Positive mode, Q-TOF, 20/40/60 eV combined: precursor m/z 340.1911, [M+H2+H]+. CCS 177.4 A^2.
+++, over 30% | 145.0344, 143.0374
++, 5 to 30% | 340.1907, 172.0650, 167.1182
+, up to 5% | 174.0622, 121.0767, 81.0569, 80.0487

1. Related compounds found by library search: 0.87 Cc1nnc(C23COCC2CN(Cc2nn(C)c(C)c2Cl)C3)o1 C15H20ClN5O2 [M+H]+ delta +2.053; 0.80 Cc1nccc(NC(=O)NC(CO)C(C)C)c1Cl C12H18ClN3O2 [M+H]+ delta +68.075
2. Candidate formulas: C11H21F2N7O3 (+2.3 ppm), C16H24ClN5O (+3.7 ppm), C16H29F2NS2 (-8.2 ppm); 37 CHNOPSFCl formulas within 10 ppm
3. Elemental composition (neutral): C16H24ClN5O
4. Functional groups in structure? secondary amine; pyrazole; aryl chloride
5. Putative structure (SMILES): CCn1nccc1C1OCCC1CNCc1nn(C)c(C)c1Cl
